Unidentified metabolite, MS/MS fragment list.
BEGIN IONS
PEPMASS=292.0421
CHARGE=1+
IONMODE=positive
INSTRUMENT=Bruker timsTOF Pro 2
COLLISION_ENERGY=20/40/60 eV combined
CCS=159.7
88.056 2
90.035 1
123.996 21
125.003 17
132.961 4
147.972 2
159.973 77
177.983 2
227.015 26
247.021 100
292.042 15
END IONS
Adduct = [M+H]+
Formula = C11H12Cl2FN3O
Smiles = NC(=O)C1CC(F)CN1Cc1ncc(Cl)cc1Cl
